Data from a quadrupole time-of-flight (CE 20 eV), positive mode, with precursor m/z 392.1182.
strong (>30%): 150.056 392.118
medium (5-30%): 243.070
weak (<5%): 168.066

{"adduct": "[M+H]+", "neutral_mass": "391.1099", "precursor_ion": "C19H20ClFN3O3+", "fragments": "243.070 C11H13ClFN2O+", "formula": "C19H19ClFN3O3", "rdbe": "11", "groups": "amide, benzene ring, pyridine, piperazine, aryl fluoride, aryl chloride", "smiles": "CCc1c[nH]c(=O)c(C(=O)N2CCN(C(=O)c3c(F)cccc3Cl)CC2)c1"}
